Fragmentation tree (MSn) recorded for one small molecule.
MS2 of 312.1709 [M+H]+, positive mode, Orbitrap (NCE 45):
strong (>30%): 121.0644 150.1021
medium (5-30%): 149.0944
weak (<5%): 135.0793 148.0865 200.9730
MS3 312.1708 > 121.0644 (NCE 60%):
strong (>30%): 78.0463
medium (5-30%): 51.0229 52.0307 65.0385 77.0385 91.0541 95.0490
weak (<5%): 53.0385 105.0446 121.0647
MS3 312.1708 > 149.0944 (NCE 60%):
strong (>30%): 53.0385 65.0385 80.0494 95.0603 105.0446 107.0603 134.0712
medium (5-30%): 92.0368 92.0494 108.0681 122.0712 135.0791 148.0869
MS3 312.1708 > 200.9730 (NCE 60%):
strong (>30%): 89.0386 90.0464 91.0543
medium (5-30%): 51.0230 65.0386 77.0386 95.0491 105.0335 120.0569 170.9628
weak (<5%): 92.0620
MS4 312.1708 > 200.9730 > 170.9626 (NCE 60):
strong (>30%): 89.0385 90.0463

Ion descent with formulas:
C18H22N3O2+ -(C10H13N3O)-> C8H9O+
C18H22N3O2+ -(C10H11O2)-> C8H11N3+
{"formula": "C18H21N3O2", "smiles": "COc1ccc(CCC(=O)N2CCNc3ncc(C)cc32)cc1", "name": "3-(4-methoxyphenyl)-1-{7-methyl-1H,2H,3H,4H-pyrido[2,3-b]pyrazin-1-yl}propan-1-one"}
